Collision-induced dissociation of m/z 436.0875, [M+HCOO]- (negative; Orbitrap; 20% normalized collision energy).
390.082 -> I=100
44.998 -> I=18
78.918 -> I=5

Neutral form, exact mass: 391.0895. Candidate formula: C18H22BrN3O2. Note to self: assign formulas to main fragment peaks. 390.082 C18H21BrN3O2-; 78.918 Br-. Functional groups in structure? amide, alcohol, benzene ring, imidazole, aryl bromide. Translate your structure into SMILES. O=C(CCc1cccc(Br)c1)NC1CC(Cn2ccnc2)CC1O.
